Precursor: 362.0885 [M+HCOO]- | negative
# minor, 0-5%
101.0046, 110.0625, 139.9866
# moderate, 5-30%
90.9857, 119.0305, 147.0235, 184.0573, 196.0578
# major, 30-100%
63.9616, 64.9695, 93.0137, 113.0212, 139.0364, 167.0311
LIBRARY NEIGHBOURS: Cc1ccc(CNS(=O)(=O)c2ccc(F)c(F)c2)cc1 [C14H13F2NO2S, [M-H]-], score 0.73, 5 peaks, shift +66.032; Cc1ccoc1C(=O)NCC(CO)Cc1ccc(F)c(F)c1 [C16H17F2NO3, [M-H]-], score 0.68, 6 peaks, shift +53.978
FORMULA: C14H17F2NO3S
FRAGMENTS: 167.0311 C9H5F2O-; 139.0364 C8H5F2-; 119.0305 C8H4F-; 113.0212 C6H3F2-; 93.0137 C6H2F-; 90.9857 C2H3O2S-; 64.9695 HO2S-; 63.9616 O2S-
RDBE: 6
SMILES: O=C(CCc1ccc(F)c(F)c1)NCC1CCS(=O)(=O)C1
INSTRUMENT: Bruker timsTOF Pro 2
COLLISION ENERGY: 60 eV
CCS: 179.7
